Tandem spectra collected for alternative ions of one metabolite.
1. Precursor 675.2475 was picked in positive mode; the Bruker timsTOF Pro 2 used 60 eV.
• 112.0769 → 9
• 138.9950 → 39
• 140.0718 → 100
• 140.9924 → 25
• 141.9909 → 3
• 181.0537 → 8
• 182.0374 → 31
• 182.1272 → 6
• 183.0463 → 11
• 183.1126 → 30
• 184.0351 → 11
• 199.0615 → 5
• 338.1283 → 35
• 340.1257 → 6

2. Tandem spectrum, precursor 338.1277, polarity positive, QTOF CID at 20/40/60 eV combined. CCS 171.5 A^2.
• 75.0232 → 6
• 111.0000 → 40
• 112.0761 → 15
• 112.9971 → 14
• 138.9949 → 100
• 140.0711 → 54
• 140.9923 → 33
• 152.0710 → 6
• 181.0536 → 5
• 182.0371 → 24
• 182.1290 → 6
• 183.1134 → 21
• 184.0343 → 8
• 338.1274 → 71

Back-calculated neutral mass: 337.1201 from 675.2475 as [2M+H]+, 337.1204 from 338.1277 as [M+H]+.
FORMULA: C16H20ClN3O3
FRAGMENTS: from the [M+H]+ precursor, 183.1134 C9H15N2O2+, 182.0371 C9H9ClNO+, 140.0711 C7H10NO2+, 138.9949 C7H4ClO+, 111.0000 C6H4Cl+
SMILES: CN1CCC(C(=O)NCCNC(=O)c2ccccc2Cl)CC1=O
